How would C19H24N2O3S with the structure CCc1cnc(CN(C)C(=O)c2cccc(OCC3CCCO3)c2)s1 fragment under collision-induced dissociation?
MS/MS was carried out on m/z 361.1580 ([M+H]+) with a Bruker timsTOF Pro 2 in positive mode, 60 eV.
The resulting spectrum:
abundant [>30%] | 93.0342 [C6H5O+] 121.0291 [C7H5O2+]
less abundant [5-30%] | 99.0273 126.0379 [C6H8NS+] 205.0867 [C12H13O3+]
low abundance [<5%] | 85.0654 [C5H9O+]
